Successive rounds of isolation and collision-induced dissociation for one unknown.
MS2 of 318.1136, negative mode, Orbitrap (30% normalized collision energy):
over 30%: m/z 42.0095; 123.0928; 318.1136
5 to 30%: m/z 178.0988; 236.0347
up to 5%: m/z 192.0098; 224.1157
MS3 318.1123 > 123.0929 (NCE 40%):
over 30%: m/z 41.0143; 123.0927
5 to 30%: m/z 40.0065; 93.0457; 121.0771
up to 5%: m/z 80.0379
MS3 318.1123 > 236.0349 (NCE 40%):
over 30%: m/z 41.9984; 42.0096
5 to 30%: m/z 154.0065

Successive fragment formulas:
C15H17ClN5O- -(C6H10)-> C9H7ClN5O-
Adduct:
[M-H]-
Formula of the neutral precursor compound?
C15H18ClN5O
Can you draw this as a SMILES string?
O=C(NCc1nnnn1C1CCCCC1)c1ccccc1Cl
